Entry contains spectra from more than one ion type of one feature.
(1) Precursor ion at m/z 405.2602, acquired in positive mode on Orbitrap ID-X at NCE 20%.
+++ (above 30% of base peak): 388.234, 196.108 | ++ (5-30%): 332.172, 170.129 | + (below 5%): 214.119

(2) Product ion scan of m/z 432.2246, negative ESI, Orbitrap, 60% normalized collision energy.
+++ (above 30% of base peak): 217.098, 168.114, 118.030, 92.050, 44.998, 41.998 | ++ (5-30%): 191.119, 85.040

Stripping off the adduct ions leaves 387.2264 from 405.2602 as [M+NH4]+, 387.2264 from 432.2246 as [M+HCOO]-.
Best-fit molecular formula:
C20H29N5O3
Which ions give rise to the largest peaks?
from the [M+HCOO]- precursor, 217.098 C12H13N2O2-, 168.114 C8H14N3O-, 118.030 C7H4NO-, 92.050 C6H6N-, 41.998 CNO-
Candidate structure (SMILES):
CC(C)(C)NC(=O)c1cccc(NC(=O)N2CCC(N3CCNC3=O)CC2)c1
